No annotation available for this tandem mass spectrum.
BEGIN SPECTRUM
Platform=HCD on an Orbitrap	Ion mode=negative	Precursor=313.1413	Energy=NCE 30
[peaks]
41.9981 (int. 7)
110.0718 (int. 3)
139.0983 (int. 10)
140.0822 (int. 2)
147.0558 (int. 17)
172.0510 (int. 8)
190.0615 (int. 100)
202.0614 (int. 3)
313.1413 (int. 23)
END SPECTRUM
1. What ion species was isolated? [M-H]-
2. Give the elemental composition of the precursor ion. C15H17N6O2-
3. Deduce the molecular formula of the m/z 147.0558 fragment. C8H7N2O-
4. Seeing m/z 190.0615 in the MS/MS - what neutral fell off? C6H9N3
5. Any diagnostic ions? 41.9981 = cyanate
6. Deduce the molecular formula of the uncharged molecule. C15H18N6O2
7. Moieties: amide, benzene ring, imidazole
8. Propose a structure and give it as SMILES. CC(C)c1n[nH]c(CNC(=O)c2ccc3[nH]c(=O)n(C)c3c2)n1
